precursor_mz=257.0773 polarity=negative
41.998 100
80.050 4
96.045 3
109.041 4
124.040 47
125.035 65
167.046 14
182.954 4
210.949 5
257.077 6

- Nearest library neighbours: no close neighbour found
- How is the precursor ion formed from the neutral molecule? [M-H]-
- Which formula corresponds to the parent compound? C10H14N2O6
- Annotate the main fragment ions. 125.035 C5H5N2O2-; 124.040 C6H6NO2-; 41.998 CNO-
- Which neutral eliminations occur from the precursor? C5H8O4 (an anhydropentose) to 125.035
- Fingerprint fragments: 41.998 = cyanate
- So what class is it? Pyrimidine nucleosides
- Which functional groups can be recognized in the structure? alcohol, pyrimidine
- Proposed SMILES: Cc1cn(C2OC(CO)C(O)C2O)c(=O)[nH]c1=O
- Which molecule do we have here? 5-Methyluridine
- Instrument: Orbitrap ID-X
- Energy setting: NCE 30
